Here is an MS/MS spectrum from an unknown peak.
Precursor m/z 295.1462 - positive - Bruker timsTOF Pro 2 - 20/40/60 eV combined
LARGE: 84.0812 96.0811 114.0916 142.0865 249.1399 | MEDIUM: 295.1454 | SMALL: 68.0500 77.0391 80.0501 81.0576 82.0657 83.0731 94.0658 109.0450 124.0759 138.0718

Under [M+H]+, neutral M equals 295.1462 - 1.0073 = 294.1389 Da.
formula_candidates=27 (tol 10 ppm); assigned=C15H19FN2O3; error=+3.2 ppm; rdbe=7
Can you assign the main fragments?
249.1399 C14H18FN2O+, loss of formic acid (or H2O + CO) (CH2O2)
142.0865 C7H12NO2+, loss of C8H8FNO
114.0916 C6H12NO+, loss of C9H8FNO2
96.0811 C6H10N+, loss of C9H10FNO3
84.0812 C5H10N+, loss of C10H10FNO3
Fragment-to-structure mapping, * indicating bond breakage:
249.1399 *C1(C)CCCN1CC(=O)Nc1ccc(C)cc1F
142.0865 *CN1CCCC1(C)C(=O)O
114.0916 *C(=O)C1(C)CCCN1*
96.0811 *CN1CCCC1(*)C
The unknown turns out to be 1-{[(2-fluoro-4-methylphenyl)carbamoyl]methyl}-2-methylpyrrolidine-2-carboxylic acid; its formula is C15H19FN2O3 and its SMILES is Cc1ccc(NC(=O)CN2CCCC2(C)C(=O)O)c(F)c1.
